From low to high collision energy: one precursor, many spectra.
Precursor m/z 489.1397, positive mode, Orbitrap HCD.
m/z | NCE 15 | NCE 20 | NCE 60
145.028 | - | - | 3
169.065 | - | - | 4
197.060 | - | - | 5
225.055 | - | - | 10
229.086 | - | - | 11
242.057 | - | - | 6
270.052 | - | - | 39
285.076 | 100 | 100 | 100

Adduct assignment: [M+H]+. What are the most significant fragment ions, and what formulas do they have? 285.076 C16H13O5+; 270.052 C15H10O5+. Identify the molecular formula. C24H24O11. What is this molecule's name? 6''-O-ACETYLGLYCITIN. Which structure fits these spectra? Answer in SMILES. COc1cc2c(=O)c(-c3ccc(O)cc3)coc2cc1OC1OC(COC(C)=O)C(O)C(O)C1O.
